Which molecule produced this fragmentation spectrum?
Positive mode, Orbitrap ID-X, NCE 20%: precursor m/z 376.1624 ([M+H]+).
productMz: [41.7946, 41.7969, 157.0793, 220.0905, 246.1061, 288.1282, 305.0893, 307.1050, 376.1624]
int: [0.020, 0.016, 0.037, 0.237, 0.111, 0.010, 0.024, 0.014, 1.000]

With [M+H]+ as the ion type, we get M = 376.1624 - 1.0073 = 375.1551.
Formula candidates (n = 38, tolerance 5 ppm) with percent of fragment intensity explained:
C18H25N5S2 0.0 ppm, 92%
C12H24F3N5O3S -0.2 ppm, 92%
C16H27FN3O2PS +1.5 ppm, 87%
C13H25F3N3O4P +4.4 ppm, 84%
Rather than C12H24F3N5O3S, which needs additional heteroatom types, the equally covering C18H25N5S2 is selected (0.0 ppm, RDBE 9).
Interpreting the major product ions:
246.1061 C13H16N3S+, loss of C5H10N2S
220.0905 C11H14N3S+, loss of C7H12N2S
157.0793 C7H13N2S+, loss of C11H13N3S
Structure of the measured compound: MI-3, C18H25N5S2, CC(C)c1cc2c(N3CCN(C4=NCC(C)(C)S4)CC3)ncnc2s1.
